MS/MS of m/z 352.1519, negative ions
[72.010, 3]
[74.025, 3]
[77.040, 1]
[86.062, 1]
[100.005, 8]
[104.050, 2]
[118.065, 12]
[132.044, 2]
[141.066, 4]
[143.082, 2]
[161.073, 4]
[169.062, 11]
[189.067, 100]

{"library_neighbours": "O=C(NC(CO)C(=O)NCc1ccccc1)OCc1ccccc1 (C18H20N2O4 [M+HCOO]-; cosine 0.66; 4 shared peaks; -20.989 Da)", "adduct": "[M+HCOO]-", "formula": "C15H21N3O4", "smiles": "C(O)C(NC(=O)NCC(=O)N1CCOCC1)c1ccccc1", "instrument": "Bruker timsTOF Pro 2", "collision_energy": "40 eV", "ccs": "182.4"}
